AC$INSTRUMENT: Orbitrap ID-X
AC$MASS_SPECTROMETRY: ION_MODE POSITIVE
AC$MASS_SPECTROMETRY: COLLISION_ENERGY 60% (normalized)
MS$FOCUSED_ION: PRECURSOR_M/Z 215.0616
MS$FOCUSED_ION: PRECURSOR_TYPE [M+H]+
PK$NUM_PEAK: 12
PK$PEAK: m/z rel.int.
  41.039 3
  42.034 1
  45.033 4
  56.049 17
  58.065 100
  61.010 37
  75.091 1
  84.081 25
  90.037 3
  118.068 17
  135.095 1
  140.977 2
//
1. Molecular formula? C5H15N2O3PS
2. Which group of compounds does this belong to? Organophosphorus compounds > Organothiophosphorus compounds
3. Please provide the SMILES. NCCCNCCSP(=O)(O)O
4. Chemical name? amifostine
